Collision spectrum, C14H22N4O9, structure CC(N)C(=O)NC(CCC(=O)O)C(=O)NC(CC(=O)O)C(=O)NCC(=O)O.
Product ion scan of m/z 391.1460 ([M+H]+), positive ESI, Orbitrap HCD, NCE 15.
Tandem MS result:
```text
44.0497:3 [C2H6N+],
102.0553:2 [C4H8NO2+],
122.0966:20,
155.0817:4 [C7H11N2O2+],
173.0562:7 [C6H9N2O4+],
173.0925:40 [C7H13N2O3+],
191.0667:61 [C6H11N2O5+],
201.0874:100 [C8H13N2O4+],
302.0991:2 [C11H16N3O7+],
316.1146:11 [C12H18N3O7+],
320.1098:2 [C11H18N3O8+],
391.1465:5 [C14H23N4O9+]
```
